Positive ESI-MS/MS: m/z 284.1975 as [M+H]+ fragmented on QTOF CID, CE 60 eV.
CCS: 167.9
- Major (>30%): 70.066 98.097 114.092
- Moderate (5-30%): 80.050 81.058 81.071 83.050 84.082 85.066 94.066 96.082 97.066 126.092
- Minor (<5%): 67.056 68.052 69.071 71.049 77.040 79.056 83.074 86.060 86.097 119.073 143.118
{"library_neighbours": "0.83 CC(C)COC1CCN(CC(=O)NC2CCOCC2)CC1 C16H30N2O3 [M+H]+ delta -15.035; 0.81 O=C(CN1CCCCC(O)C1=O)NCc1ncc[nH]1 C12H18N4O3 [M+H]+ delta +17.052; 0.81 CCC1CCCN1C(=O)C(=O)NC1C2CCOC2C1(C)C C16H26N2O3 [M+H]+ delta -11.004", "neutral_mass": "283.1896", "formula": "C14H25N3O3", "fragments": "126.092 C7H12NO+; 114.092 C6H12NO+; 98.097 C6H12N+; 96.082 C6H10N+; 84.082 C5H10N+; 83.050 C5H7O+; 80.050 C5H6N+; 70.066 C4H8N+", "smiles": "CC1CCC(C(N)=O)CN1C(=O)CNCC1CCCO1"}
